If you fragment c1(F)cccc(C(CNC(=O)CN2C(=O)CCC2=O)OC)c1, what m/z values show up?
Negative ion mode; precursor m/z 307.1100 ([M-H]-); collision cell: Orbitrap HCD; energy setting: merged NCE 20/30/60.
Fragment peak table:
major (30-100%): 84.0087,98.0244,99.0198,112.0404,155.0462,287.1039,307.1101
moderate (5-30%): 41.9982,137.0362,175.0759,259.1090
